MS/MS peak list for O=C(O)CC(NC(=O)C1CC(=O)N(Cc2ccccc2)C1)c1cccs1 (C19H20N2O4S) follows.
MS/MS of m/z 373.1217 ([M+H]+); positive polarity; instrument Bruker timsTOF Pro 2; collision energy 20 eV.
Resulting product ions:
{"ms2": [
  {"moz": 91.0548, "I": 52},
  {"moz": 113.0062, "I": 21},
  {"moz": 120.0815, "I": 6},
  {"moz": 137.0065, "I": 4},
  {"moz": 155.0169, "I": 58},
  {"moz": 185.0430, "I": 2},
  {"moz": 219.1135, "I": 100},
  {"moz": 245.0639, "I": 9},
  {"moz": 245.1294, "I": 3},
  {"moz": 289.1188, "I": 3},
  {"moz": 313.1011, "I": 4},
  {"moz": 373.1220, "I": 10}
]}
Ion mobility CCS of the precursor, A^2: 186.9
